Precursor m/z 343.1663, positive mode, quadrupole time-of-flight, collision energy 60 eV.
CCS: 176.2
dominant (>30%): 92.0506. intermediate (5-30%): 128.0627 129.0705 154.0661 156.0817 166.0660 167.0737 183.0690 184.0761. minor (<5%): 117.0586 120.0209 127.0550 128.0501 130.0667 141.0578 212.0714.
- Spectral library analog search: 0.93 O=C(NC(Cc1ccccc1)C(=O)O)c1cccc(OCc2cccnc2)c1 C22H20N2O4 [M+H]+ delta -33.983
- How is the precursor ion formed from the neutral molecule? [M+H]+
- Exact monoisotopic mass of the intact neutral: 342.1580
- Assigned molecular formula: C19H22N2O4
- Key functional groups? ester, amide, methoxy, benzene ring, pyridine
- Candidate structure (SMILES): CCC(C)(NC(=O)c1cccc(OCc2cccnc2)c1)C(=O)OC
- Name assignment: methyl 2-methyl-2-({3-[(pyridin-3-yl)methoxy]phenyl}formamido)butanoate
